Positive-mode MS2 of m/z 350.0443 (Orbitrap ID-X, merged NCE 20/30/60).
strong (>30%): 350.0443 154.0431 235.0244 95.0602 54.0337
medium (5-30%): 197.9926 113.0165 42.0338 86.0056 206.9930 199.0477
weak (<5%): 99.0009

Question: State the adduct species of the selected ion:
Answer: [M+H]+
Question: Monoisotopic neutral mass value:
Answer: 349.0376
Question: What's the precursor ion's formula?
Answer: C12H12ClF3N5S+
Question: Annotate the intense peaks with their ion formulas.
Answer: 235.0244 C9H7ClF3N2+; 206.9930 C7H3ClF3N2+; 199.0477 C9H6F3N2+; 154.0431 C6H8N3S+; 113.0165 C4H5N2S+; 99.0009 C3H3N2S+; 54.0337 C3H4N+; 42.0338 C2H4N+
Question: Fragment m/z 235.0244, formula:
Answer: C9H7ClF3N2+
Question: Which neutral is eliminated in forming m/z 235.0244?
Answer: C3H5N3S
Question: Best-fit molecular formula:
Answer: C12H11ClF3N5S
Question: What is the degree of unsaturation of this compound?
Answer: 8
Question: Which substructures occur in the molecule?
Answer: aniline nitrogen, pyridine, trifluoromethyl, aryl chloride
Question: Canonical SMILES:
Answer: c1(C)nnc(N2CC(Nc3ncc(C(F)(F)F)cc3Cl)C2)s1
